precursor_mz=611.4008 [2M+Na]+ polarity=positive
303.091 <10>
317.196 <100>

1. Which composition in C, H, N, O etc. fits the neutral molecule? C15H26N4O2
2. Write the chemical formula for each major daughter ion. 317.196 C15H26N4NaO2+
3. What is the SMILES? CCn1c(C2CCN(C(=O)CCC(C)C)CC2)n[nH]c1=O
4. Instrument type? Bruker timsTOF Pro 2
5. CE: stepped 20/40/60 eV
6. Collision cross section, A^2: 238.2
